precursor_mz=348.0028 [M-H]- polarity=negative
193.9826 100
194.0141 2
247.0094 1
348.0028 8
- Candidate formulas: C9H13F2NO7S2 (-0.2 ppm), C13H8FN5O2S2 (-0.8 ppm), C8H11F3N3O5PS (-2.4 ppm), C15H12ClN3OS2 (-2.7 ppm); 58 CHNOPSFCl formulas within 5 ppm
- Suggest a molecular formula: C15H12ClN3OS2
- Molecular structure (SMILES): CC(=O)Nc1nc(CSc2ccnc3cc(Cl)ccc23)cs1
- Instrument: Orbitrap ID-X
- Collision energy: NCE 15
